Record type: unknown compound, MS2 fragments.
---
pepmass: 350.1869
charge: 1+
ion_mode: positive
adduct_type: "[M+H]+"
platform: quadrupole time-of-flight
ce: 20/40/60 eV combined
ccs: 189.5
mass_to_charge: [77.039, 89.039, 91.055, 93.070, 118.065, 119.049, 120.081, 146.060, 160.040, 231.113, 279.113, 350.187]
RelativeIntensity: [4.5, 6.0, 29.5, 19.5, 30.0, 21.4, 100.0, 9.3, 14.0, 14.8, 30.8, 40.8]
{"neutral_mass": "349.1790", "neutral_losses": "C4H9N (pyrrolidine) to 279.113", "diagnostic_ions": "91.055 = benzyl/tropylium, 77.039 = phenyl", "formula": "C21H23N3O2", "groups": "amide; urea; benzene ring; pyrrolidine", "smiles": "C(=O)(c1cccc(CNC(=O)N2Cc3ccccc3C2)c1)N1CCCC1"}
